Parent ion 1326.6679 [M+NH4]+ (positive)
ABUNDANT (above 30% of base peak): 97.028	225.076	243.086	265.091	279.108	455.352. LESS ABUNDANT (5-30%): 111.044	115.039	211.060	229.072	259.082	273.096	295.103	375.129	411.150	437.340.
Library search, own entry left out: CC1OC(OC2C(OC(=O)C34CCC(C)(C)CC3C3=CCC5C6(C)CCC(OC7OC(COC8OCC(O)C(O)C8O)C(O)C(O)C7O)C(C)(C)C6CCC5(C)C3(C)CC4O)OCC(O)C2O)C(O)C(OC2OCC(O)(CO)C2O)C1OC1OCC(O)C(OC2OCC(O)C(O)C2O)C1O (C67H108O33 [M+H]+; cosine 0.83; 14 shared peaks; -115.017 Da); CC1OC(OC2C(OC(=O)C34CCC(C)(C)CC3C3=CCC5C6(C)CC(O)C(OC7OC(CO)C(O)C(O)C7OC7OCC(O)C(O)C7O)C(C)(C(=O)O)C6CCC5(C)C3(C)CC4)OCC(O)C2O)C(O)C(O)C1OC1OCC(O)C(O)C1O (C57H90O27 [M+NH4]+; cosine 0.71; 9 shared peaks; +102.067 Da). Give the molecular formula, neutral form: C62H100O29. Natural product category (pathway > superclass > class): Terpenoids; Triterpenoids; Oleanane triterpenoids. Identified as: Astersaponin F. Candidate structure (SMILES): CC1OC(OC2C(OC(=O)C34CCC(C)(C)CC3C3=CCC5C6(C)CCC(OC7OC(COC8OCC(O)C(O)C8O)C(O)C(O)C7O)C(C)(C)C6CCC5(C)C3(C)CC4O)OCC(O)C2O)C(O)C(O)C1OC1OCC(O)C(OC2OCC(O)C(O)C2O)C1O. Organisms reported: Aster tataricus. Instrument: Orbitrap ID-X. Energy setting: stepped or merged NCE 15/20/60.
